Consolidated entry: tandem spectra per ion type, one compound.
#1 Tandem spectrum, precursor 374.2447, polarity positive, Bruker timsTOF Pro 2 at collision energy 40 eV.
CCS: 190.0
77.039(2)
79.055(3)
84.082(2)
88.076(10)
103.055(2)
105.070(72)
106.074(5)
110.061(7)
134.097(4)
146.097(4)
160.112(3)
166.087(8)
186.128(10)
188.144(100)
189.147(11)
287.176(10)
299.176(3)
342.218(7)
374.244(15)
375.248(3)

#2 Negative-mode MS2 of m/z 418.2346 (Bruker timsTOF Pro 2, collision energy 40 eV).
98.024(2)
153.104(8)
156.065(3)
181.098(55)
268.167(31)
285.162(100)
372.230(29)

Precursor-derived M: 373.2374 from 374.2447 as [M+H]+; 373.2364 from 418.2346 as [M+HCOO]-.
1. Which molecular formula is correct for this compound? C21H31N3O3
2. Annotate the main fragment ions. from the [M+H]+ precursor, 287.176 C17H23N2O2+; 188.144 C13H18N+; 186.128 C13H16N+; 105.070 C8H9+; 88.076 C4H10NO+
3. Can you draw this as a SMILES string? COCCN1CC(C(=O)NC2CCN(CCc3ccccc3)CC2)CC1=O
4. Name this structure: 1-(2-methoxyethyl)-5-oxo-N-[1-(2-phenylethyl)piperidin-4-yl]pyrrolidine-3-carboxamide
